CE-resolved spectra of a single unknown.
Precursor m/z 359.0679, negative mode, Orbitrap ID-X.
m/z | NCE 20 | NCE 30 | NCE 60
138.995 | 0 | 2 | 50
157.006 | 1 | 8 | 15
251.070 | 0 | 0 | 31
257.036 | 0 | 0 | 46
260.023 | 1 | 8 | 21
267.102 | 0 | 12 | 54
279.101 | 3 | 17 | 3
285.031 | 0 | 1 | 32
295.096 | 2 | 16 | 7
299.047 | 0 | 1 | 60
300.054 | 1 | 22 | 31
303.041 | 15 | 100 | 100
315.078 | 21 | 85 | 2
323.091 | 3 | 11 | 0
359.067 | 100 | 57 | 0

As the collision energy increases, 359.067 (C19H16ClO5-) gives way to 303.041 (C16H12ClO4-) as the dominant ion.
adduct	[M-H]-
fragments	323.091 C19H15O5-, 315.078 C18H16ClO3-, 303.041 C16H12ClO4-, 300.054 C17H13ClO3-, 299.047 C17H12ClO3-, 295.096 C18H15O4-, 285.031 C16H10ClO3-, 279.101 C18H15O3-
formula	C19H17ClO5
class	Phenylpropanoids and polyketides > Depsides and depsidones
np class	Polyketides; Aromatic polyketides; Depsidones
smiles	CC=C(C)c1cc(O)c(C)c2c1Oc1cc(O)c(Cl)c(C)c1C(=O)O2
name	2-Chlorounguinol
main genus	Aspergillus
